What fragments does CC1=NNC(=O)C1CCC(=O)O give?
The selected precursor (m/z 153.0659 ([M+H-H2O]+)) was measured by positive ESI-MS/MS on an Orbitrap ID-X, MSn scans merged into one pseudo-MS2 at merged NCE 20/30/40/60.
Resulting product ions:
| m/z | rel. int. | ion |
|---|---|---|
| 42.0338 | 15 | C2H4N+ |
| 53.0386 | 5 | C4H5+ |
| 54.0463 | 18 | C4H6+ |
| 56.0494 | 4 | C3H6N+ |
| 57.0446 | 12 | C2H5N2+ |
| 68.0493 | 5 | C4H6N+ |
| 83.0602 | 2 | C4H7N2+ |
| 111.0551 | 100 | C5H7N2O+ |
| 118.0159 | 2 | C6H2N2O+ |
| 125.0708 | 3 | C6H9N2O+ |
| 153.0658 | 23 | C7H9N2O2+ |
